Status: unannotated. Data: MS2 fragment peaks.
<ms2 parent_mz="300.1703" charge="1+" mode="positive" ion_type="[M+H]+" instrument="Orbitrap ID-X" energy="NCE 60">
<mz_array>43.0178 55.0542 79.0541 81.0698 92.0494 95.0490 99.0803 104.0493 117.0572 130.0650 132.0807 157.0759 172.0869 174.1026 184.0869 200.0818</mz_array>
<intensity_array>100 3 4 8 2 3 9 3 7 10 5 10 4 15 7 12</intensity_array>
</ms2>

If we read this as [M+H]+, the neutral should be 300.1703 - 1.0073 = 299.1630 Da.
We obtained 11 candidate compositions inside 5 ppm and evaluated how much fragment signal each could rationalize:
C17H21N3O2 -1.2 ppm, 100%
C8H23FN7O2P -1.6 ppm, 94%
C9H23ClFN7O -2.1 ppm, 61%
C10H18FN9O +4.0 ppm, 93%
Consensus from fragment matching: C17H21N3O2 (-1.2 ppm error, RDBE 9).
Taking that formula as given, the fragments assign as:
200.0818 C11H10N3O+, loss of C6H12O
174.1026 C10H12N3+, loss of C7H10O2
157.0759 C10H9N2+, loss of C7H13NO2
99.0803 C6H11O+, loss of C11H11N3O
43.0178 C2H3O+, loss of C15H19N3O
Proposed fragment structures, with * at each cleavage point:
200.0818 *C(=O)Nc1nn(-c2ccccc2)cc1C
174.1026 *Nc1nn(-c2ccccc2)cc1C
157.0759 *c1nn(-c2ccccc2)cc1C
99.0803 *C1OC(C)CC1C
The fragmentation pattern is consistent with Cc1cn(-c2ccccc2)nc1NC(=O)C1OC(C)CC1C, formula C17H21N3O2.
